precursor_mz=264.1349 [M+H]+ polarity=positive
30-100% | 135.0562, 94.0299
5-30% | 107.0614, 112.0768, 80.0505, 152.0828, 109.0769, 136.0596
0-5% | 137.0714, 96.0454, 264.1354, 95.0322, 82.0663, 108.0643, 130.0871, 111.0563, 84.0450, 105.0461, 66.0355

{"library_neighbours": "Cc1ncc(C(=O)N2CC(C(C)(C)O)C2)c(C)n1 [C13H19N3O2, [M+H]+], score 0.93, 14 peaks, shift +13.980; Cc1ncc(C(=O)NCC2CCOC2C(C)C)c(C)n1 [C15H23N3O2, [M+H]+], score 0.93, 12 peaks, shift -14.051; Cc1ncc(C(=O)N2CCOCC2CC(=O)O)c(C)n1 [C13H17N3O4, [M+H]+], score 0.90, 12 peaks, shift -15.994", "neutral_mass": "263.1270", "candidate_formulas": "C13H17N3O3 (+2.4 ppm), C11H22NO4P (-3.9 ppm), C12H22ClNO3 (-4.6 ppm), C13H17F4N (-7.9 ppm); 11 CHNOPSFCl formulas within 10 ppm", "formula": "C13H17N3O3", "name": "(1R,3S)-3-(2,4-dimethylpyrimidine-5-amido)cyclopentane-1-carboxylic acid", "smiles": "O=C(O)C1CCC(NC(=O)c2cnc(C)nc2C)C1", "instrument": "Bruker timsTOF Pro 2", "collision_energy": "40 eV", "ccs": "163.3"}
